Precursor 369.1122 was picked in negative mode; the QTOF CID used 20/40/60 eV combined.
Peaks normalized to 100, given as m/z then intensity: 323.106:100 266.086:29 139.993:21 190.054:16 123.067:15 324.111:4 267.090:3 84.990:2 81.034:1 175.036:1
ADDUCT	[M+HCOO]-
FORMULA	C15H20N2O4S
SMILES	CNC(=O)c1ccc(S(=O)(=O)N2CCOCC2C2CC2)cc1
NAME	4-[(3-cyclopropylmorpholin-4-yl)sulfonyl]-N-methylbenzamide
